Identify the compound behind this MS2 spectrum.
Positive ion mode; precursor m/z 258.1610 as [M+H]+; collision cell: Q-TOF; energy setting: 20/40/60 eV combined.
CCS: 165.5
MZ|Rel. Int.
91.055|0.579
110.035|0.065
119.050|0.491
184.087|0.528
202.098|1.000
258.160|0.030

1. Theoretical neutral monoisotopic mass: 257.1528
2. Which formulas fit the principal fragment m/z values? 202.098 C11H12N3O+; 184.087 C11H10N3+; 119.050 C8H7O+; 110.035 C4H4N3O+; 91.055 C7H7+
3. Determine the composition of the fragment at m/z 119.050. C8H7O+
4. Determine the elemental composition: C15H19N3O
5. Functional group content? amide; benzene ring; pyrazole
6. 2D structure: CCC(C)n1nccc1NC(=O)c1cccc(C)c1
